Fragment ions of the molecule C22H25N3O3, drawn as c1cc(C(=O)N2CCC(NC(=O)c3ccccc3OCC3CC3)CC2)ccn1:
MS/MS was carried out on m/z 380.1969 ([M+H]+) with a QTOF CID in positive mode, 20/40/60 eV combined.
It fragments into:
'380.1974': 100
'326.1504': 34
'206.1294': 32
'121.0292': 22
'175.0764': 13
'79.0429': 13
'189.1031': 12
'260.1765': 11
'135.0559': 7
'80.0503': 7
'106.0296': 5
'232.1092': 5
'147.0811': 4
'106.0657': 3
'107.0370': 3
'133.0291': 2
CCS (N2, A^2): 201.7
